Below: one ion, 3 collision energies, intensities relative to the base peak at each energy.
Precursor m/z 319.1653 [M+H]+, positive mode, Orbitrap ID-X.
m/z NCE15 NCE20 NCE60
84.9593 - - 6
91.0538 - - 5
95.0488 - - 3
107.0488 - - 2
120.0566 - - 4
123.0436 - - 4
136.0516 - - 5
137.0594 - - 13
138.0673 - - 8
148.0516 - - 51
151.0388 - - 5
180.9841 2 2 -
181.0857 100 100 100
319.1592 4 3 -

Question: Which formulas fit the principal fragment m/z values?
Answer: 181.0857 C10H13O3+; 148.0516 C9H8O2+; 137.0594 C8H9O2+
Question: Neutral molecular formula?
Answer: C17H22N2O4
Question: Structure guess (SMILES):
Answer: COc1cc(CNCCOc2ccccn2)cc(OC)c1OC
